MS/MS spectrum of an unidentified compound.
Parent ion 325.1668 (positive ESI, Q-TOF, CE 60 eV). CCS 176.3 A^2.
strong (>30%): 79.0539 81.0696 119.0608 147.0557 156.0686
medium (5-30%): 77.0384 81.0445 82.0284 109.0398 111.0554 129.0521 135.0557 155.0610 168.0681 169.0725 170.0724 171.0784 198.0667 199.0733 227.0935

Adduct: [M+H]+
Precursor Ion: C18H21N4O2+
Formula: C18H20N4O2
Groups: amide; methoxy; aniline nitrogen; benzene ring; piperidine; pyrrolidine
Smiles: C1C2CCC1N(c1ccccc1NC(=O)c1ccc(OC)nn1)C2
Name: N-(2-{2-azabicyclo[2.2.1]heptan-2-yl}phenyl)-6-methoxypyridazine-3-carboxamide
